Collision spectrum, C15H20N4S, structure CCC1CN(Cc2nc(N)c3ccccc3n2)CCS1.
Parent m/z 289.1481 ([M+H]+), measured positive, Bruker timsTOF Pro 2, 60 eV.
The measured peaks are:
strong (>30%): 102.0356 119.0610 129.0456 [C8H5N2+] 146.0720 [C8H8N3+] 159.0799 [C9H9N3+]
medium (5-30%): 88.0225 [C3H6NS+] 101.0428 [C5H9S+] 158.0722 [C9H8N3+]
CCS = 168.5
